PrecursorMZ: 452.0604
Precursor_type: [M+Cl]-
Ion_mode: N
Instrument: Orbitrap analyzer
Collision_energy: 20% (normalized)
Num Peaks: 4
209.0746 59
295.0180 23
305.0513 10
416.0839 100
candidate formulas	C10H18ClF2N9O3S (0.0 ppm), C12H15F4N5O7 (+0.6 ppm), C20H20ClN3O3S (-0.9 ppm), C12H23F4NO6S2 (+1.7 ppm), C13H25ClF4NO3PS (-1.8 ppm); 112 CHNOPSFCl formulas within 5 ppm
formula	C20H20ClN3O3S
precursor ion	C20H20Cl2N3O3S-
fragments	416.0839 C20H19ClN3O3S-
smiles	c1cc(OC)ccc1CN(C(=S)NC)C1CC(=O)N(c2ccc(Cl)cc2)C1=O
name	N-[1-(4-chlorophenyl)-2,5-dioxo-3-pyrrolidinyl]-N-(4-methoxybenzyl)-N'-methylthiourea
